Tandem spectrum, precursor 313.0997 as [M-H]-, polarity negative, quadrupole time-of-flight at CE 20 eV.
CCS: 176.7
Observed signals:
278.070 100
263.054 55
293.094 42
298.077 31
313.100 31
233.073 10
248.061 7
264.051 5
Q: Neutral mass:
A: 314.1067
Q: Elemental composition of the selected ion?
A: C17H14FN2O3-
Q: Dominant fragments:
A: 298.077 C16H11FN2O3-; 293.094 C17H13N2O3-; 278.070 C16H10N2O3-
Q: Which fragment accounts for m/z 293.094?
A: C17H13N2O3-
Q: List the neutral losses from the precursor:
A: CH3 (a methyl radical) to 298.077; FH (hydrogen fluoride) to 293.094
Q: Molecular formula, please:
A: C17H15FN2O3
Q: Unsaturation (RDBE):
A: 11
Q: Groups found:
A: amide, methoxy, benzene ring, indole, aryl fluoride
Q: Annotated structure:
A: COc1cc(F)c(NC(=O)c2cc3ccccc3[nH]2)cc1OC
